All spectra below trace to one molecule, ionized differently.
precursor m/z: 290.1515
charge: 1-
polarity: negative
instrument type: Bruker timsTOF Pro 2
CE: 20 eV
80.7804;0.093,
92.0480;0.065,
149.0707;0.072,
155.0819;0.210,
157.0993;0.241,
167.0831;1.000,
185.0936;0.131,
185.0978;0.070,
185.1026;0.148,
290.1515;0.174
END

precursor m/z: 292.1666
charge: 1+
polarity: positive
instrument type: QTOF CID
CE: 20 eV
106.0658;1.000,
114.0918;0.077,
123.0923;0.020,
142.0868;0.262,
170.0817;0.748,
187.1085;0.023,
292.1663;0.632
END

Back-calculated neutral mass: 291.1588 from 290.1515 as [M-H]-, 291.1593 from 292.1666 as [M+H]+.
Which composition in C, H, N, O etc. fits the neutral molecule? C15H21N3O3. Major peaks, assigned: from the [M+H]+ precursor, 170.0817 C8H12NO3+; 142.0868 C7H12NO2+; 114.0918 C6H12NO+; 106.0658 C7H8N+. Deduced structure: C1CCC(O)C(=O)N(CC(=O)NCCc2ccncc2)C1. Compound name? 2-(3-hydroxy-2-oxoazepan-1-yl)-N-[2-(pyridin-4-yl)ethyl]acetamide.
